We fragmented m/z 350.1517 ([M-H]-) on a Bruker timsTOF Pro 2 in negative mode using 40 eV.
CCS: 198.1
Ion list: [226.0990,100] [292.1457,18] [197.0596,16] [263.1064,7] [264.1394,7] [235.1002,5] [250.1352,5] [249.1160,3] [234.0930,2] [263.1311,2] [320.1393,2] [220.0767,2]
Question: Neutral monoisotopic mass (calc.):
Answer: 351.1583
Question: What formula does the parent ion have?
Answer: C20H20N3O3-
Question: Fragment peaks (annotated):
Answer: 292.1457 C18H18N3O-, 250.1352 C16H16N3-, 226.0990 C13H12N3O-
Question: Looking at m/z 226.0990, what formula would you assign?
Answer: C13H12N3O-
Question: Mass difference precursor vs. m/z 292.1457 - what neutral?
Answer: C2H2O2
Question: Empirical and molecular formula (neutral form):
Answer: C20H21N3O3
Question: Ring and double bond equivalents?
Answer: 12
Question: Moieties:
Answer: amide, benzene ring, furan, pyrazole
Question: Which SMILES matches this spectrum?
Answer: CCCc1ccc(-c2cc(NC(=O)c3occ4c3CCOC4)[nH]n2)cc1
